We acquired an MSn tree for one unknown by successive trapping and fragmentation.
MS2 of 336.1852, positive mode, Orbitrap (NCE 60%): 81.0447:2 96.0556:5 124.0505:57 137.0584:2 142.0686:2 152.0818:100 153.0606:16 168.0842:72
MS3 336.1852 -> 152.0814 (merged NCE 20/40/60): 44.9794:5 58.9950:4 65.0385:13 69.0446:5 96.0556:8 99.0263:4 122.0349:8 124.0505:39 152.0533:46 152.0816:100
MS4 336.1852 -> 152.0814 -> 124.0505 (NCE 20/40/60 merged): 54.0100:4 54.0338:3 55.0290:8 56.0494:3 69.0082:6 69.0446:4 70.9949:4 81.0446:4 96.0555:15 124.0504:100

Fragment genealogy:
C16H26N5OS+ -(C9H16N2S)-> C7H10N3O+ -(C2H4)-> C5H6N3O+
Adduct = [M+H]+
Formula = C16H25N5OS
Smiles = n1c(C(C)(C)C)csc1C(C)NC(=O)Nc1cc(CC)nn1C
